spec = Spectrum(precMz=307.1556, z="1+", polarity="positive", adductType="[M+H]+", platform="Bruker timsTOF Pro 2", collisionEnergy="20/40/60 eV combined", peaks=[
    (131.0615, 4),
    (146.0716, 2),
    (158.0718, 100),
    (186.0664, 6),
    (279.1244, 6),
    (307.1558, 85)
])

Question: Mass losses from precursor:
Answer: C2H4 (ethylene) to 279.1244
Question: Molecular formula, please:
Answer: C18H18N4O
Question: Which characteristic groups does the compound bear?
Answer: amide, benzene ring, pyridine, pyrazole
Question: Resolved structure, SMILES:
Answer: CCN(C(=O)Cn1nccc1-c1ccncc1)c1ccccc1
